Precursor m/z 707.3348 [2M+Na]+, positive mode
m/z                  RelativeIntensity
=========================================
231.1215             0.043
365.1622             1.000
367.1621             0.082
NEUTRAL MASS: 342.1726
FORMULA: C15H26N4O3S
GROUPS: amide; sulfonamide; pyrrolidine; pyrazole
SMILES: CNC(=O)C1CN(S(=O)(=O)CC(C)(C)C)CC1c1cnn(C)c1
INSTRUMENT: Bruker timsTOF Pro 2
COLLISION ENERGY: 60 eV
CCS: 268.4
